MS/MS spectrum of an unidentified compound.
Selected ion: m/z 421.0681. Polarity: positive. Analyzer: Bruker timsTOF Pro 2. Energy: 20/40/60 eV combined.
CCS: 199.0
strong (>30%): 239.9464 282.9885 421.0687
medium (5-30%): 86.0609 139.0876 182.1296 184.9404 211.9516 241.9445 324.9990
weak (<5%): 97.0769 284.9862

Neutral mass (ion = [M+H]+): 421.0681 - 1.0073 = 420.0608 Da.
The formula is C18H18BrFN4O2 (+2.6 ppm, RDBE 11).
Key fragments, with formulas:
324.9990 C13H11BrFN2O2+, loss of C5H8N2
282.9885 C11H9BrFN2O+, loss of C7H10N2O
239.9464 C9H4BrFNO+, loss of C9H15N3O
211.9516 C8H4BrFN+, loss of C10H15N3O2
86.0609 C4H8NO+, loss of C14H11BrFN3O
Possible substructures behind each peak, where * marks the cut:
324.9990 *C1COCCN1C(=O)c1cc2c(F)cc(Br)cc2[nH]1
282.9885 *CCN(*)C(=O)c1cc2c(F)cc(Br)cc2[nH]1
239.9464 *C(=O)c1cc2c(F)cc(Br)cc2[nH]1
211.9516 *c1cc2c(F)cc(Br)cc2[nH]1
Pretty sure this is Cc1n[nH]c(C)c1C1COCCN1C(=O)c1cc2c(F)cc(Br)cc2[nH]1 - formula checks out as C18H18BrFN4O2.
